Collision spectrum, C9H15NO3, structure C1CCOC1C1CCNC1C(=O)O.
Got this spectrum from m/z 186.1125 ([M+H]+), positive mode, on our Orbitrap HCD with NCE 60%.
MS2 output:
41.0385 10 C3H5+
43.0541 11 C3H7+
55.0540 9 C4H7+
67.0539 16 C5H7+
70.0648 54 C4H8N+
71.0488 100 C4H7O+
80.0492 6 C5H6N+
93.0696 2 C7H9+
95.0852 3 C7H11+
